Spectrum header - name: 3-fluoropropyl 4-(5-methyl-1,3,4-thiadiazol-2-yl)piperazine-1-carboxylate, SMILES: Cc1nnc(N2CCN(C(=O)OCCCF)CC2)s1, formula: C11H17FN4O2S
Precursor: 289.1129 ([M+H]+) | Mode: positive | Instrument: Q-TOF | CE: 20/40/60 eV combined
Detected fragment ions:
289.1138[1000] [C11H18FN4O2S+] 211.0653[428] [C8H11N4OS+] 185.0861[347] [C7H13N4S+] 142.0438[290] [C5H8N3S+] 99.0018[105] 229.0761[77] [C8H13N4O2S+] 168.0596[66] 169.0559[31]
